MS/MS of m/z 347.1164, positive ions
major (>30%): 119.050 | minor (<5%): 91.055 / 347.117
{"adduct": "[M+H]+", "candidate_formulas": "C18H19ClN2O3 (+2.0 ppm), C8H20ClFN8O2S (-3.3 ppm), C13H25ClF2N2S2 (-7.1 ppm), C19H14N4O3 (+7.3 ppm), C23H19ClO (-9.6 ppm); 92 CHNOPSFCl formulas within 10 ppm", "formula": "C18H19ClN2O3", "fragments": "119.050 C8H7O+; 91.055 C7H7+", "smiles": "Cc1ccccc1C(=O)NC1CCN(C(=O)c2ccc(Cl)o2)CC1", "instrument": "Bruker timsTOF Pro 2", "collision_energy": "20 eV", "ccs": "180.5"}
